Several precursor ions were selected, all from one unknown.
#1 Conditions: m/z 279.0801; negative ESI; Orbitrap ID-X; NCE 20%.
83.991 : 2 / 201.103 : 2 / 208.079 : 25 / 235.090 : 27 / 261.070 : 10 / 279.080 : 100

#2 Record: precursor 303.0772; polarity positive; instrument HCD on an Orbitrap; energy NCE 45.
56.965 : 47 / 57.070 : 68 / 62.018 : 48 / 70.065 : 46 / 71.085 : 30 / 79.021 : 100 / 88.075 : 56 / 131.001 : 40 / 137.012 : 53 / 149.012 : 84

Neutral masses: 280.0874 from 279.0801 as [M-H]-; 280.0880 from 303.0772 as [M+Na]+.
{"formula": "C13H16N2O3S", "fragments": "from the [M+Na]+ precursor, 71.085 C5H11+, 70.065 C4H8N+, 57.070 C4H9+", "smiles": "O=C(O)C1CC2CCCCC2N1C(=O)c1cscn1"}
